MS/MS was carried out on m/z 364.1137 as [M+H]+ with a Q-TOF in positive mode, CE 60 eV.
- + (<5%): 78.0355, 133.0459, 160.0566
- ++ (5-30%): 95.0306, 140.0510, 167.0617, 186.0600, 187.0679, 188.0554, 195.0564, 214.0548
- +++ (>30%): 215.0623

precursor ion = C17H19FN3O3S+
fragments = 215.0623 C12H8FN2O+; 187.0679 C11H8FN2+; 95.0306 C6H4F+
formula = C17H18FN3O3S
smiles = O=C(NCC1CCS(=O)(=O)C1)c1cccnc1Nc1cccc(F)c1
